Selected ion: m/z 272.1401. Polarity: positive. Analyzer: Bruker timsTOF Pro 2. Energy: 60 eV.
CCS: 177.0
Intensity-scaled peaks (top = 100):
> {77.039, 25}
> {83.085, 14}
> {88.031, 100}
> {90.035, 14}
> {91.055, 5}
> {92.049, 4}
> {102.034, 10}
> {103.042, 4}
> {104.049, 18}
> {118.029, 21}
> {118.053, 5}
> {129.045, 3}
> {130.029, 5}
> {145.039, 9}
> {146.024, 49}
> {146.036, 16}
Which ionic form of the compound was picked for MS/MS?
[M+H]+
Parent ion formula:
C15H18N3O2+
How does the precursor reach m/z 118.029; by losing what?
C8H14N2O
Molecular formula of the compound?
C15H17N3O2
Groups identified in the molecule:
amide, benzene ring
Which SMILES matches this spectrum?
C(c1nc(-c2ccc(C(N)=O)cc2)no1)C1CCCC1
